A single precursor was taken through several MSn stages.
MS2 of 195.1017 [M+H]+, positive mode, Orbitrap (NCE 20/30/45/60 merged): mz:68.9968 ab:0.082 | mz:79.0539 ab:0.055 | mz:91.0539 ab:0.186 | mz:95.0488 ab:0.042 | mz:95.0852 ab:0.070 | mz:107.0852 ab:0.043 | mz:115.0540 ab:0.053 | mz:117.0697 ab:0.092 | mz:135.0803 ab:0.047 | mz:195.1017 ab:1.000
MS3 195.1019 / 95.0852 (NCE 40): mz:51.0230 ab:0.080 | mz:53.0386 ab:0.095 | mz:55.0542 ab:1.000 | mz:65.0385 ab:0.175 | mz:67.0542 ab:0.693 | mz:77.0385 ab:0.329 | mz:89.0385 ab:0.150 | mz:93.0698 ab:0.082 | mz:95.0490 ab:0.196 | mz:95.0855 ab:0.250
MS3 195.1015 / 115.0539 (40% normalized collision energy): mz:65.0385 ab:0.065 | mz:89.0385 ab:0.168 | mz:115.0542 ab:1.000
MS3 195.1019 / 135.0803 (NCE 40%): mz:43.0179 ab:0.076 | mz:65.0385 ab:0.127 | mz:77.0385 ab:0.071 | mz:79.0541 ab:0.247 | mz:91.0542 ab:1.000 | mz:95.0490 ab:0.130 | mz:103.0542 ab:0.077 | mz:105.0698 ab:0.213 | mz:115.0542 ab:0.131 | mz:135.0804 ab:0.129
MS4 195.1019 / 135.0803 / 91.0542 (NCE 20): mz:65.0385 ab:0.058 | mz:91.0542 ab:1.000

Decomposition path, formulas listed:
C11H15O3+, minus C2H8O3 gives C9H7+
C11H15O3+, minus C2H4O2 gives C9H11O+, minus C2H4O gives C7H7+
Composition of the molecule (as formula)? C11H14O3. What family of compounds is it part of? Pyranones and derivatives. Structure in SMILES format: CCC=Cc1c(OC)cc(=O)oc1C. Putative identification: 5-[(E)-but-1-enyl]-4-methoxy-6-methylpyran-2-one.
